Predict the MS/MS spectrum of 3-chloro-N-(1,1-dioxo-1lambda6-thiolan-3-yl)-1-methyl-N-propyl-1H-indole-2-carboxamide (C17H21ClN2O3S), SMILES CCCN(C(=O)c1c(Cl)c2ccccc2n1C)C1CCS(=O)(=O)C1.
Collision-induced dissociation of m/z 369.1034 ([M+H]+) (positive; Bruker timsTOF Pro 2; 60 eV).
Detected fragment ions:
mass	rel_int
123.0005	100
164.0268	19
192.0220	11
